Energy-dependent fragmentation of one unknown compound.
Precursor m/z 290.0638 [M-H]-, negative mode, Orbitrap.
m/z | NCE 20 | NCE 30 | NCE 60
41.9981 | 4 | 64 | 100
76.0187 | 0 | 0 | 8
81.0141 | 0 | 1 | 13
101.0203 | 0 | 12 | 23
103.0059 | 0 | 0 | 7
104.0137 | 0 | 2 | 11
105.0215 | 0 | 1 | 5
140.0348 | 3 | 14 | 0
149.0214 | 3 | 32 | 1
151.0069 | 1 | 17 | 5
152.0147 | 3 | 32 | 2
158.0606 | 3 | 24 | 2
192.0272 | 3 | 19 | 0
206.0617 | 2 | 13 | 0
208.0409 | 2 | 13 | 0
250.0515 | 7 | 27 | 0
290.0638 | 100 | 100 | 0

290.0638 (C12H11F3NO4-) dominates at low energy and 41.9981 (CNO-) at high energy.
Q: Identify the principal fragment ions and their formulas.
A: 250.0515 C12H9FNO4-; 206.0617 C11H9FNO2-; 158.0606 C10H8NO-; 140.0348 C6H6NO3-; 104.0137 C6H2NO-; 101.0203 C5H3F2-; 41.9981 CNO-
Q: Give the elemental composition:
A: C12H12F3NO4
Q: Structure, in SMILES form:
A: Cc1occ(C(F)(F)F)c1C(=O)NCC1(C(=O)O)CC1
